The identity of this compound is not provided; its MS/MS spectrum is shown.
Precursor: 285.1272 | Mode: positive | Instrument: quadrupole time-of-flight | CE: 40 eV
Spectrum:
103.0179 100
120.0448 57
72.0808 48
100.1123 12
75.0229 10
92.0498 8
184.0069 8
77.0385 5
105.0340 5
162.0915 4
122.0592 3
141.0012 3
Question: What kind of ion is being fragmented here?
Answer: [M+H]+
Question: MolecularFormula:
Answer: C13H20N2O3S
Question: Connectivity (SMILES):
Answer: CCCN(CCC)S(=O)(=O)c1ccc(C(N)=O)cc1
Question: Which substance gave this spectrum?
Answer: 4-(dipropylsulfamoyl)benzamide
